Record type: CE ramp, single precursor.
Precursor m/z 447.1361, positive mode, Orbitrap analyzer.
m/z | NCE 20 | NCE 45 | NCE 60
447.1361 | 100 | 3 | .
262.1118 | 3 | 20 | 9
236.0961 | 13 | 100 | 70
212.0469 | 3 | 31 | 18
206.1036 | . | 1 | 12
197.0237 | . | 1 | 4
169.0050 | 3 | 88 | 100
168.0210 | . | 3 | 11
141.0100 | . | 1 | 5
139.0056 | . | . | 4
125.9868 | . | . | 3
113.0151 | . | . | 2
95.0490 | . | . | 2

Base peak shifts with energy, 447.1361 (C20H24ClN6O2S+) first, then 169.0050 (C8H6ClO2+) at the top of the ramp.
- What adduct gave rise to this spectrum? [M+H]+
- Identify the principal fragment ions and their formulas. 262.1118 C12H16N5S+; 236.0961 C10H14N5S+; 212.0469 C10H11ClNO2+; 169.0050 C8H6ClO2+; 168.0210 C8H7ClNO+
- Identify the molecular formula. C20H23ClN6O2S
- Canonical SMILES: COc1ccc(Cl)cc1C(=O)NCCn1ncc2c(N3CCCC3)nc(SC)nc21
